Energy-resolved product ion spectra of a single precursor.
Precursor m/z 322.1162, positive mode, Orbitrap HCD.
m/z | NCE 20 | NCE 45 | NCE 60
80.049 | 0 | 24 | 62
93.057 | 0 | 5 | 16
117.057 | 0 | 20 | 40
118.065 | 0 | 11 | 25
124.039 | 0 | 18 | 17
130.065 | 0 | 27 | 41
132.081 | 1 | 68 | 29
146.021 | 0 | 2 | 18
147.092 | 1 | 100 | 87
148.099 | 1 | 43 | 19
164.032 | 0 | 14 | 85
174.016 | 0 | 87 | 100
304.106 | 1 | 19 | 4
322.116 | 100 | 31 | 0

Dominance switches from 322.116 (C16H15F3N3O+) to 174.016 (C7H3F3NO+) across the collision energy range.
adduct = [M+H]+
fragments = 304.106 C16H13F3N3+, 174.016 C7H3F3NO+, 148.099 C9H12N2+, 147.092 C9H11N2+, 146.021 C6H3F3N+, 132.081 C9H10N+, 130.065 C9H8N+, 118.065 C8H8N+
formula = C16H14F3N3O
smiles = O=C(c1ccc(C(F)(F)F)nc1)N1CCCC1c1cccnc1
